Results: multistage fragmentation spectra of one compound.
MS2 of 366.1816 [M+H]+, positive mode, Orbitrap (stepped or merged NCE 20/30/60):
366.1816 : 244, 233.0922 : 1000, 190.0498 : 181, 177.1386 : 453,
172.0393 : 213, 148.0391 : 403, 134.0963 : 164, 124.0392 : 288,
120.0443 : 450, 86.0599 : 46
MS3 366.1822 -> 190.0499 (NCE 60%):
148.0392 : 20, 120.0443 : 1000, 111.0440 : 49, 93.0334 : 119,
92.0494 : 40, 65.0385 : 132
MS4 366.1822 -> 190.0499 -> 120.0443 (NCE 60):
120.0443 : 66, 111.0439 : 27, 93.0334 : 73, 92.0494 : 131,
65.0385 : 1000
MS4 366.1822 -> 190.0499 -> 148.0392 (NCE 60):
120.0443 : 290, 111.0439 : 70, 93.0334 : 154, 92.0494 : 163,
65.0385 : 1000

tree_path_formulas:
C21H24N3O3+ -(C11H16N2)-> C10H8NO3+ -(C3H2O2)-> C7H6NO+
C21H24N3O3+ -(C11H16N2)-> C10H8NO3+ -(C2H2O)-> C8H6NO2+
Q: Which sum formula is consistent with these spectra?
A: C21H23N3O3
Q: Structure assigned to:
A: 2-[2-(4-methyl-2-phenylpiperazin-1-yl)-2-oxoethyl]-3,4-dihydro-2H-1,4-benzoxazin-3-one
Q: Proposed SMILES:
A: CN1CCN(C(=O)CC2Oc3ccccc3NC2=O)C(c2ccccc2)C1
